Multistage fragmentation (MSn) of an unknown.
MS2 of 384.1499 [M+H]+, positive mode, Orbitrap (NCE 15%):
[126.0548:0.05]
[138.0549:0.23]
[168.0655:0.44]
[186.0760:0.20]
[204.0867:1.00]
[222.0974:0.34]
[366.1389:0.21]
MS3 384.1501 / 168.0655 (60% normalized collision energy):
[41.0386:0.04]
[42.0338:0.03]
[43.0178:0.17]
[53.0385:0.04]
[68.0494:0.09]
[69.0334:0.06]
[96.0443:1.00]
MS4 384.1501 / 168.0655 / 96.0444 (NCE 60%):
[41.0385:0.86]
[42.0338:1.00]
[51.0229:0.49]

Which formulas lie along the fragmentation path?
C14H26NO11+, minus C6H16O8 gives C8H10NO3+, minus C3H4O2 gives C5H6NO+
Q: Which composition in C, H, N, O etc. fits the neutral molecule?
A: C14H25NO11
Q: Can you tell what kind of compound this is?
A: Organic oxygen compounds / Organooxygen compounds
Q: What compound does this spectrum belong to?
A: N-acetyllactosamine
Q: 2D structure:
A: CC(=O)NC1C(O)OC(CO)C(OC2OC(CO)C(O)C(O)C2O)C1O
